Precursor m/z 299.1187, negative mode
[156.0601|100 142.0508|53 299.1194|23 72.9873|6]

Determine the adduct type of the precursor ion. [M-H]-
What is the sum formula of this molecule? C12H20N4O3S
What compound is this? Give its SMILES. CC(C)(C)c1nnc(NC(=O)NC2(CO)CCOC2)s1
Instrument: Bruker timsTOF Pro 2
Energy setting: stepped 20/40/60 eV
CCS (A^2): 176.7
